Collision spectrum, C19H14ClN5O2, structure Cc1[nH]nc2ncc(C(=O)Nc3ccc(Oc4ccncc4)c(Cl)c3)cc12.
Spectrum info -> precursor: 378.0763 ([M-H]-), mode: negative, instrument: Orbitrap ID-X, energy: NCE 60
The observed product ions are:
strong (>30%): 167.9852
medium (5-30%): 132.0562 134.0971 300.0415
weak (<5%): 41.9981 94.0293 106.0406 166.9774 299.0335
